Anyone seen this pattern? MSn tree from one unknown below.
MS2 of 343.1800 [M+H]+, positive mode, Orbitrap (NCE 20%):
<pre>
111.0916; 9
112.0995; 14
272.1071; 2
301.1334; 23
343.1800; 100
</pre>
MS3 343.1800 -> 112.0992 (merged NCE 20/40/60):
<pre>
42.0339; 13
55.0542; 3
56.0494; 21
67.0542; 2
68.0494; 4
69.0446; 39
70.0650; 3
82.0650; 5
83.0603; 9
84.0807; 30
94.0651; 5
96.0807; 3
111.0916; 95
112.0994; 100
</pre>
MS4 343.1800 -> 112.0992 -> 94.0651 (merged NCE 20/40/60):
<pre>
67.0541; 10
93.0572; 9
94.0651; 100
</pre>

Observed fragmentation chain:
C15H27N4O3S+ -(C9H15N2O3S)-> C6H12N2+ -(H4N)-> C6H8N+
{"formula": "C15H26N4O3S", "smiles": "COCCn1cc(S(=O)(=O)N2CC(N3CCCC3)CC2C)cn1"}
